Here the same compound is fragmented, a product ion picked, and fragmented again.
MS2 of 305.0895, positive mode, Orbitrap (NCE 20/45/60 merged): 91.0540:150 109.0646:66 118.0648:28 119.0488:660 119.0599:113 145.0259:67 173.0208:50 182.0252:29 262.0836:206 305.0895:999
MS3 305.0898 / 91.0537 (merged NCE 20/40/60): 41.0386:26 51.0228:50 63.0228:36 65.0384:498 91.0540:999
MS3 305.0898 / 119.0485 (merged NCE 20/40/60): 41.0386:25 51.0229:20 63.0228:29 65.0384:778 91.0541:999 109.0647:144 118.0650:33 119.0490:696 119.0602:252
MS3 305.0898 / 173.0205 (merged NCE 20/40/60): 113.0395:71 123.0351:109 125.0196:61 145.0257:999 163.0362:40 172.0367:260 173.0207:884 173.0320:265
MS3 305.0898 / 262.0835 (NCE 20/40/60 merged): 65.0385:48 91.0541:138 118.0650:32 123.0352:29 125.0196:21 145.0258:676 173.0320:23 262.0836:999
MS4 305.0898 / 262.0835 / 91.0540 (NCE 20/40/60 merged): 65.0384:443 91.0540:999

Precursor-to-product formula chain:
C16H12F3N2O+, minus C9H5F3N2O gives C7H7+
C16H12F3N2O+, minus CHNO gives C15H11F3N+, minus C8H4F3N gives C7H7+
ADDUCT	[M+H]+
FORMULA	C16H11F3N2O
SMILES	Cc1ccc(-c2nnc(-c3ccc(C(F)(F)F)cc3)o2)cc1
NAME	2-(4-methylphenyl)-5-[4-(trifluoromethyl)phenyl]-1,3,4-oxadiazole
